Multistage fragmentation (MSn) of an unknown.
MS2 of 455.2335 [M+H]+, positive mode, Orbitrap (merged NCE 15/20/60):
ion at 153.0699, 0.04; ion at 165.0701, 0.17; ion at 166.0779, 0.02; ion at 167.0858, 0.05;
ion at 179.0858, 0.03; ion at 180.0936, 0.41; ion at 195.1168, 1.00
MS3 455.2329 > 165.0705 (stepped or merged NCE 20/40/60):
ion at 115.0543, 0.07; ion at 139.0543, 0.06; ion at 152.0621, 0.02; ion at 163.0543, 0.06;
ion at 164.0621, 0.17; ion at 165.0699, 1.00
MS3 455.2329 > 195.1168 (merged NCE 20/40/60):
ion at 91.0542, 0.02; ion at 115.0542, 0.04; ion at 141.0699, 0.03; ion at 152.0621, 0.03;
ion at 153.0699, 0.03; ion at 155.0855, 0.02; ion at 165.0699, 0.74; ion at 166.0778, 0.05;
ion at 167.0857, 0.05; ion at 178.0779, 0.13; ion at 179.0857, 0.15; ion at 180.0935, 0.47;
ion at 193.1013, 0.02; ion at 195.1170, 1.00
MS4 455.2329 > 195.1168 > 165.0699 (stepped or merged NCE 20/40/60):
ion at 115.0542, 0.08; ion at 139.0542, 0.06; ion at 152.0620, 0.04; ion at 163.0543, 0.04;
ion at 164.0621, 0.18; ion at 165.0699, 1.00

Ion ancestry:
C29H31N2O3+ -(C14H16N2O3)-> C15H15+ -(C2H6)-> C13H9+
Formula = C29H30N2O3
Smiles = C(NC(=O)Cc1ccc(OCc2c(C)noc2C)cc1)(c1ccccc1)c1ccc(C)cc1C
